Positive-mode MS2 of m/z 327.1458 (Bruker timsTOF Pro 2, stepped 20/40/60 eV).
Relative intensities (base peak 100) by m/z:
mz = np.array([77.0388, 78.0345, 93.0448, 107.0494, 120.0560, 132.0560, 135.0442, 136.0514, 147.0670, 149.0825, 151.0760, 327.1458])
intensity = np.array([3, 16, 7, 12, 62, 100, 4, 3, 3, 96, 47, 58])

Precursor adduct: [M+H]+. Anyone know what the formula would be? C17H18N4O3. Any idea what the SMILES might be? COc1ccc(CC(=O)NCc2nnc3ccccn23)cc1OC.
